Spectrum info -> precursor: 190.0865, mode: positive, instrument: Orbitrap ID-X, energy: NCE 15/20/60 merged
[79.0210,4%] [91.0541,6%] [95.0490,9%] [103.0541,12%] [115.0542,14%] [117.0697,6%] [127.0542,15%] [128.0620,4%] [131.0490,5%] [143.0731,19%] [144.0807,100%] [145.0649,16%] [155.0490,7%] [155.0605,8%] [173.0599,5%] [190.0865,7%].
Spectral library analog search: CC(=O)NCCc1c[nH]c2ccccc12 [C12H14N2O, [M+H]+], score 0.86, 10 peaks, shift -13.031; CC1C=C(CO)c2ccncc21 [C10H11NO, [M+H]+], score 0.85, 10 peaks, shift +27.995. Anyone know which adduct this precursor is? [M+H]+. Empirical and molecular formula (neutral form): C11H11NO2. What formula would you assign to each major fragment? 155.0490 C11H7O+, 145.0649 C10H9O+, 144.0807 C10H10N+, 143.0731 C10H9N+, 127.0542 C10H7+, 115.0542 C9H7+, 103.0541 C8H7+, 91.0541 C7H7+. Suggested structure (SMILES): C#Cc1ccc(CC(N)C(=O)O)cc1.
